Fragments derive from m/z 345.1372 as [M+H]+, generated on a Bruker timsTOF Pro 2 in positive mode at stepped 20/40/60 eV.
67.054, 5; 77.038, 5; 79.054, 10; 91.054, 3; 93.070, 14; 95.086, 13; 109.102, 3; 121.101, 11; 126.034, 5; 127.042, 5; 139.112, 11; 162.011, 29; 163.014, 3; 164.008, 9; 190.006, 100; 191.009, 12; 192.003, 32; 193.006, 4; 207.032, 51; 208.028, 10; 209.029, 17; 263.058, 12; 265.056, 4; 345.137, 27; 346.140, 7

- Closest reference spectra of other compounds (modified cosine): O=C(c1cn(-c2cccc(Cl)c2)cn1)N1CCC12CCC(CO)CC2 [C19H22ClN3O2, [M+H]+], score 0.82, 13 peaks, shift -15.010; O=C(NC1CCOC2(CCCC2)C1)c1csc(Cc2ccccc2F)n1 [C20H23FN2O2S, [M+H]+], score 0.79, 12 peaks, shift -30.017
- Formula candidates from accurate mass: C19H21ClN2O2 (+2.2 ppm), C10H17FN10OS (+2.2 ppm), C14H26F2O3S2 (+2.3 ppm), C12H23F3N4S2 (-4.9 ppm), C20H24OS2 (+8.9 ppm); 72 CHNOPSFCl formulas within 10 ppm
- Top-ranked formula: C19H21ClN2O2
- Which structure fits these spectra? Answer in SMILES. O=C(NC1CCOC2(CCCC2)C1)c1ccc(Cl)c2cccnc12
- Compound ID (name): 5-chloro-N-{6-oxaspiro[4.5]decan-9-yl}quinoline-8-carboxamide
